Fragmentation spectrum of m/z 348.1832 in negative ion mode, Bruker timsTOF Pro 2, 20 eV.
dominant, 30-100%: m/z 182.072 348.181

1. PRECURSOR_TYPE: [M-H]-
2. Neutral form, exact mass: 349.1903
3. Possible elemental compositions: C20H23N5O (+0.6 ppm), C17H24FN5O2 (-2.7 ppm), C12H27F4N5S (-5.3 ppm), C14H25F2N5O3 (-5.9 ppm); 31 CHNOPSFCl formulas within 10 ppm
4. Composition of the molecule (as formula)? C20H23N5O
5. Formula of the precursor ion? C20H22N5O-
6. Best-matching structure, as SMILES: n1cc(C#N)c(NCc2c(C)nn(CCOC)c2C)c2cccc(C)c12
